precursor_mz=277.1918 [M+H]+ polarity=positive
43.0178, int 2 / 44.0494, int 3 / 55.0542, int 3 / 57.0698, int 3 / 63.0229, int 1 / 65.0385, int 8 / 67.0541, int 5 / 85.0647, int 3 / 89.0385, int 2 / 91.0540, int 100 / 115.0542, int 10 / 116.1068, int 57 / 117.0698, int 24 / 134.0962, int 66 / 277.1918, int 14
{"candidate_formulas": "C9H24N8S (+0.2 ppm), C16H24N2O2 (+2.7 ppm), C15H29ClO2 (-3.9 ppm); 5 CHNOPSFCl formulas within 5 ppm", "formula": "C16H24N2O2", "rdbe": "6", "smiles": "c1cccc(CCC(N)C(=O)N(C)C2CCOCC2)c1", "instrument": "Orbitrap ID-X, MSn scans merged into one pseudo-MS2", "collision_energy": "merged NCE 20/30/40/60"}
